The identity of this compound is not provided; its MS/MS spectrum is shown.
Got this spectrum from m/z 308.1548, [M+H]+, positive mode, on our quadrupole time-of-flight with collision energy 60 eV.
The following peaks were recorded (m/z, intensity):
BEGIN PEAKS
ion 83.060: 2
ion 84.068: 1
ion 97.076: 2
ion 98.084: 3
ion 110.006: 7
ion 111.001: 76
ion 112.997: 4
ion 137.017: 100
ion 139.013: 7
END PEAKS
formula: C14H21N5OS
smiles: CCNC(=O)CN1CCN(Cc2cn3ccsc3n2)CC1
